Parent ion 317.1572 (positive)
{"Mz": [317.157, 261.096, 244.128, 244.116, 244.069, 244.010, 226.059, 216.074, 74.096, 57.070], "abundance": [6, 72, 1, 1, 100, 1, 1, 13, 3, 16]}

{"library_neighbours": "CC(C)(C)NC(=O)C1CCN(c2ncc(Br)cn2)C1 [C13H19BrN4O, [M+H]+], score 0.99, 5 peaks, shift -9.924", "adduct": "[M+H]+", "formula": "C14H19F3N4O", "precursor_ion": "C14H20F3N4O+", "smiles": "CC(C)(C)NC(=O)C1CCN(c2nccc(C(F)(F)F)n2)C1", "instrument": "Orbitrap ID-X", "collision_energy": "NCE 30"}
